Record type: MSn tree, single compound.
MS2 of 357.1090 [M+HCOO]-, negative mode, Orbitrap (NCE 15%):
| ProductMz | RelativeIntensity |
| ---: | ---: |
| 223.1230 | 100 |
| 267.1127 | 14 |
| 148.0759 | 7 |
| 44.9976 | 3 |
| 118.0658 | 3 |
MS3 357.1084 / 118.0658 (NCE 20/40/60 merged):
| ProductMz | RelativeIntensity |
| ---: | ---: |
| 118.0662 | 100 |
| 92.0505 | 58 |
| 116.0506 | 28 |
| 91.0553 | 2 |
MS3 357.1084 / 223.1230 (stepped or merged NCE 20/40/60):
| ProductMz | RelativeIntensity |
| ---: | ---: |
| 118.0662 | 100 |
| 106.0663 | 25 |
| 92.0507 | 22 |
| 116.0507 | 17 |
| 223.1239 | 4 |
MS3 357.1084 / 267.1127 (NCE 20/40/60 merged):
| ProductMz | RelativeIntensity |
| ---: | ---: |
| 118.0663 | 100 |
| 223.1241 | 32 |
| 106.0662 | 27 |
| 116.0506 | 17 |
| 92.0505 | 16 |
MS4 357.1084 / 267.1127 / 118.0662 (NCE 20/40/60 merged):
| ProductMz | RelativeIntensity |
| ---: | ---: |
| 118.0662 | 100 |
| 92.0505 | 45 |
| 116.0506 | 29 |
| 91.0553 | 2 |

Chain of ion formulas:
C18H17N2O6-, minus C10H9NO6 gives C8H8N-
C18H17N2O6-, minus C3H2O6 gives C15H15N2-
C18H17N2O6-, minus C2H2O4 gives C16H15N2O2-, minus C8H7NO2 gives C8H8N-
Question: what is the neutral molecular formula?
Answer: C17H16N2O4
Question: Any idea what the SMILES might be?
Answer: O=C(Nc1ccccc1)OCC1CN(c2ccccc2)C(=O)O1
Question: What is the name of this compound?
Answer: (2-oxo-3-phenyl-1,3-oxazolidin-5-yl)methyl phenylcarbamate
